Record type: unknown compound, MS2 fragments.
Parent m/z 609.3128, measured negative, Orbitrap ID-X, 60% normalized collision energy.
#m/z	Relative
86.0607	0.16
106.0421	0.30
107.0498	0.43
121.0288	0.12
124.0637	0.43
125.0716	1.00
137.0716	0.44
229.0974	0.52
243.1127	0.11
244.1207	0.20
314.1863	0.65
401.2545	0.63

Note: [M+HCOO]- assumed; M = 609.3128 - 44.9982 = 564.3146 Da.
Neutral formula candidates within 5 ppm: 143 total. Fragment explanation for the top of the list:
C27H39F3N8O2 -0.4 ppm, 100%
C32H42ClFN6 +0.4 ppm, 100%
C29H42F6N2O2 -0.8 ppm, 100%
C25H44N10OS2 +0.9 ppm, 100%
C28H44N4O8 -2.3 ppm, 100%
Result: C28H44N4O8 (-2.3 ppm, RDBE 9). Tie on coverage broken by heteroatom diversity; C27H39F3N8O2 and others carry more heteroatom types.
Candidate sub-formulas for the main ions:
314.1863 C18H24N3O2-, loss of C11H21NO8
243.1127 C14H15N2O2-, loss of C15H30N2O8
137.0716 C7H9N2O-, loss of C22H36N2O9
125.0716 C6H9N2O-, loss of C23H36N2O9
124.0637 C6H8N2O-, loss of C23H37N2O9
107.0498 C7H7O-, loss of C22H38N4O9
86.0607 C4H8NO-, loss of C25H37N3O9
Structural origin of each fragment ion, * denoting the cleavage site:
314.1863 *CNCCCOc1ccc(Cc2c(O*)n[nH]c2C(C)C)c(C)c1
243.1127 *Oc1ccc(Cc2c(O*)n[nH]c2C(C)C)c(C)c1
137.0716 *Cc1c(O*)n[nH]c1C(C)C
125.0716 *Oc1n[nH]c(C(C)C)c1*
Assigned: Mizagliflozin / C28H44N4O8 / Cc1cc(OCCCNCC(C)(C)C(N)=O)ccc1Cc1c(OC2OC(CO)C(O)C(O)C2O)n[nH]c1C(C)C
